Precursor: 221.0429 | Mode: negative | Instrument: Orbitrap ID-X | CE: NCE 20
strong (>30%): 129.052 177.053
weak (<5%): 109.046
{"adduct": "[M-H]-", "formula": "C9H9F3O3", "fragments": "177.053 C8H8F3O-; 129.052 C7H7F2-", "smiles": "CC(C)c1occ(C(F)(F)F)c1C(=O)O"}
